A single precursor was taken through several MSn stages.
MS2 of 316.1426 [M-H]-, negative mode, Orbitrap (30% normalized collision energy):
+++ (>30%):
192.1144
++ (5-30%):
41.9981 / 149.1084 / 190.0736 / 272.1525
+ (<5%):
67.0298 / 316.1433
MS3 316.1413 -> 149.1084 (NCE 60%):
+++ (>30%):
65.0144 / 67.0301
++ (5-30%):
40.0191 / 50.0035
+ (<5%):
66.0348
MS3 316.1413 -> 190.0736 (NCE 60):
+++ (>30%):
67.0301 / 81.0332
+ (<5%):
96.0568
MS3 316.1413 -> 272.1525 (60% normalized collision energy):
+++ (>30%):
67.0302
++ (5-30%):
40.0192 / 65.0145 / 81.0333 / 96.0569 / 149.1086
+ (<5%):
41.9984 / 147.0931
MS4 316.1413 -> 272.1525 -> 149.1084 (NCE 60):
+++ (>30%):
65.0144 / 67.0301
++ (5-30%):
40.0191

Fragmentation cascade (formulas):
C15H18N5O3- -(C6H5N3O3)-> C9H13N2-
C15H18N5O3- -(C7H10O2)-> C8H8N5O-
C15H18N5O3- -(CO2)-> C14H18N5O- -(C5H5N3O)-> C9H13N2-
Formula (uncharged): C15H19N5O3
Which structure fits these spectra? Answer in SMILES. O=C(O)Cn1ccc(NC(=O)c2cnn(C3CCCCC3)c2)n1
Identify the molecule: 2-[3-(1-cyclohexyl-1H-pyrazole-4-amido)-1H-pyrazol-1-yl]acetic acid
